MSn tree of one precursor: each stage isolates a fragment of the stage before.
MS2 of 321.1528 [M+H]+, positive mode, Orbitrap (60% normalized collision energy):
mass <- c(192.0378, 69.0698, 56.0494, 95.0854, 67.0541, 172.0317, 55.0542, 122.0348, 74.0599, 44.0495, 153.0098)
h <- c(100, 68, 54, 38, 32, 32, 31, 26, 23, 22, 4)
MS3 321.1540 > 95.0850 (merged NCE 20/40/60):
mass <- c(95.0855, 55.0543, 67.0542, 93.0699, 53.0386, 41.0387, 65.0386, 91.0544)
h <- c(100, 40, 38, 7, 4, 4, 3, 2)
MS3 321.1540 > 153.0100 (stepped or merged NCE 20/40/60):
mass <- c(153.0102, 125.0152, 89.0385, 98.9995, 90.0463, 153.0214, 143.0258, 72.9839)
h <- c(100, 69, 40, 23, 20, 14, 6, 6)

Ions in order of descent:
C13H20F3N4O2+ -(C6H9F3N4O2)-> C7H11+
{"formula": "C13H19F3N4O2", "smiles": "CC1(C)CC(NC(=O)Nc2ccn(CC(F)(F)F)n2)CCO1", "name": "1-(2,2-dimethyloxan-4-yl)-3-[1-(2,2,2-trifluoroethyl)-1H-pyrazol-3-yl]urea"}
